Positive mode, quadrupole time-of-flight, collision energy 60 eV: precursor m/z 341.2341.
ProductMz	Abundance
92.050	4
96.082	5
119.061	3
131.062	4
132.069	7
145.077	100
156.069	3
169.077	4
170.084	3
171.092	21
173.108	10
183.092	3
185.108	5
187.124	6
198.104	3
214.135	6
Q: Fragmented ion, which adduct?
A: [M+H]+
Q: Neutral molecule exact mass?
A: 340.2263
Q: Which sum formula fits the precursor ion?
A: C20H29N4O+
Q: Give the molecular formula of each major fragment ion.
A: 214.135 C13H16N3+, 173.108 C11H13N2+, 171.092 C11H11N2+, 145.077 C9H9N2+, 132.069 C8H8N2+
Q: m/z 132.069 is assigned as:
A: C8H8N2+
Q: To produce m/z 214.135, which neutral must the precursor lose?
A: C7H13NO
Q: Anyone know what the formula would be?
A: C20H28N4O
Q: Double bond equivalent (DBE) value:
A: 9
Q: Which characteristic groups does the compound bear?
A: amide; tertiary amine; benzene ring; piperidine; imidazole
Q: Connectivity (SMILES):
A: C=CCNC(=O)CN1CCCC(c2nc3ccccc3n2C(C)C)C1
Q: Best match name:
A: N-(prop-2-en-1-yl)-2-{3-[1-(propan-2-yl)-1H-1,3-benzodiazol-2-yl]piperidin-1-yl}acetamide
